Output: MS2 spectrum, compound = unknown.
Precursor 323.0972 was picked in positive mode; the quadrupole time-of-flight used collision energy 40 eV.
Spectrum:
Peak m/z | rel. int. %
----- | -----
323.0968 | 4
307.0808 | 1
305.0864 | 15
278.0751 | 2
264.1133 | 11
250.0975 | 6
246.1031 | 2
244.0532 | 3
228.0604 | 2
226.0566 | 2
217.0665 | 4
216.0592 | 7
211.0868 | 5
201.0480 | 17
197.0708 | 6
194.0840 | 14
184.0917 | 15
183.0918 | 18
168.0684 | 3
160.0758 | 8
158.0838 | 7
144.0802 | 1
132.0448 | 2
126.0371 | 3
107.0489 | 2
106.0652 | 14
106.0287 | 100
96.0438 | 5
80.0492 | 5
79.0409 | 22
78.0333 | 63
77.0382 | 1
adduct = [M+H]+
precursor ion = C17H15N4OS+
formula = C17H14N4OS
groups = amide; benzene ring; pyridine; pyrimidine
smiles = Cc1cc(Sc2ncccn2)ccc1NC(=O)c1ccncc1
